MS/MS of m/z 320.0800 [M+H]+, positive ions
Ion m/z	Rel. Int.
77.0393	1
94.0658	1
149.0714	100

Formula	C15H14ClN3O3
Fragments	149.0714 C8H9N2O+
Smiles	O=C(O)c1cc(Cl)cc(NC(=O)c2n[nH]c3c2CCCC3)c1
Name	3-chloro-5-(4,5,6,7-tetrahydro-1H-indazole-3-amido)benzoic acid
Instrument	Bruker timsTOF Pro 2
Collision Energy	40 eV
Ccs	178.8
